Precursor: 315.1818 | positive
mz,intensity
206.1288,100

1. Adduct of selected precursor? [M+H]+
2. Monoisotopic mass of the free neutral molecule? 314.1743
3. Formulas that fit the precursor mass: C17H22N4O2 (+0.8 ppm), C10H22N10S (-1.4 ppm), C17H30OS2 (+2.3 ppm), C14H26ClF3N2 (+2.7 ppm); 14 CHNOPSFCl formulas within 5 ppm
4. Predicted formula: C17H22N4O2
5. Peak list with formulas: 206.1288 C11H16N3O+
6. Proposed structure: COc1nccnc1N1CCCC(COc2ccnc(C)c2)C1
7. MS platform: Orbitrap ID-X
8. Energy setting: NCE 15
